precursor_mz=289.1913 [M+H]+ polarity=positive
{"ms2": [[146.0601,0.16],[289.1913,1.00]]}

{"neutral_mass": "288.1838", "formula": "C17H24N2O2", "fragments": "146.0601 C9H8NO+", "smiles": "C1N(C(=O)c2cccnc2C2CC2)CCC1(CO)CCC", "instrument": "Orbitrap ID-X", "collision_energy": "NCE 20%"}
